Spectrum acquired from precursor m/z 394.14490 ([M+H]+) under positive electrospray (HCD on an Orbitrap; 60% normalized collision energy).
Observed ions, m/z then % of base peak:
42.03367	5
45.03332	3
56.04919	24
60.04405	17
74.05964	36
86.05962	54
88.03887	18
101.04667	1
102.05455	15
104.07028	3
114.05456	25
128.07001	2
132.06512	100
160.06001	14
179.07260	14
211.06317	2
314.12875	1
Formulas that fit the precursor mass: C16H28NO6PS (+0.3 ppm), C21H22F3NOS (+0.5 ppm), C11H20F5N7OS (+1.5 ppm), C14H23N3O10 (-1.8 ppm), C17H21FN5O3P (+2.6 ppm); 62 CHNOPSFCl formulas within 5 ppm
Formula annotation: C14H23N3O10
What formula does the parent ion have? C14H24N3O10+
Identify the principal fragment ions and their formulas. 132.06512 C5H10NO3+, 114.05456 C5H8NO2+, 86.05962 C4H8NO+, 74.05964 C3H8NO+, 56.04919 C3H6N+
Chemical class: Carboxylic acids and derivatives / Pentacarboxylic acids and derivatives
Which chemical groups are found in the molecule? carboxylic acid, tertiary amine
Name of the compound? Pentetic acid
Give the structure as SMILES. OC(=O)CN(CCN(CC(=O)O)CC(=O)O)CCN(CC(=O)O)CC(=O)O
